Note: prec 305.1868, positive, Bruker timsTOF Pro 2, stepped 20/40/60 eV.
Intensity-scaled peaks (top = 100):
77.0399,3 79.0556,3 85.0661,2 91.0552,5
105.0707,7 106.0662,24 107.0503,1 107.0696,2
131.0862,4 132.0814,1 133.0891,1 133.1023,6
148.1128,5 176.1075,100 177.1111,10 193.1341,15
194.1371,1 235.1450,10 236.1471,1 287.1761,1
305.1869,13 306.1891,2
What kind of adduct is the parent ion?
[M+H]+
Neutral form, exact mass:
304.1787
What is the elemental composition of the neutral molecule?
C17H24N2O3
Product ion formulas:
235.1450 C13H19N2O2+; 193.1341 C11H17N2O+; 176.1075 C11H14NO+; 106.0662 C7H8N+; 91.0552 C7H7+
What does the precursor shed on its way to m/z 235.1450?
C4H6O
Which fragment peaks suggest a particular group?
91.0552 = benzyl/tropylium, 77.0399 = phenyl
Hydrogen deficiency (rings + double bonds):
7
SMILES:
O1CCC(C(=O)NCc2cccc(NC(=O)C(C)C)c2)CC1
